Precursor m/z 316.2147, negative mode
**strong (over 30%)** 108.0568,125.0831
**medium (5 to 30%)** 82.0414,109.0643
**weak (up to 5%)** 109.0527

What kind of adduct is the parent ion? [M-H]-. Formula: C17H27N5O. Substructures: urea. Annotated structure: Cc1nnc(C(C)NC(=O)NCC2C3CC4CC(C3)CC2C4)[nH]1. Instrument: Bruker timsTOF Pro 2. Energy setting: 60 eV. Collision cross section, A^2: 180.8.
